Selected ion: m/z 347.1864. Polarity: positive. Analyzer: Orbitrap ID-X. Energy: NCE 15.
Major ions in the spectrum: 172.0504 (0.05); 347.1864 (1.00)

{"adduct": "[M+H]+", "neutral_mass": "346.1794", "formula": "C21H22N4O", "fragments": "172.0504 C9H6N3O+", "smiles": "c1(C(=O)N2CCC(C)(c3ccccc3)CC2)ccc(-n2cncn2)cc1"}
